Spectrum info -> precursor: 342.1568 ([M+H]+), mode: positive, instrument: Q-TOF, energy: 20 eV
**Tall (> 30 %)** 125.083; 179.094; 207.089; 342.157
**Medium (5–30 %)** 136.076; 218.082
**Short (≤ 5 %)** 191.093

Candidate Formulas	C17H19N5O3 (+2.2 ppm), C9H20F5N5O3 (+2.6 ppm), C12H28ClN5S2 (+6.0 ppm); 43 CHNOPSFCl formulas within 10 ppm
Formula	C17H19N5O3
Fragments	218.082 C12H12NO3+; 207.089 C9H11N4O2+; 179.094 C8H11N4O+; 136.076 C8H10NO+; 125.083 C5H9N4+
Smiles	COc1ccc(N2CC(C(=O)N3CCCn4ncnc43)CC2=O)cc1
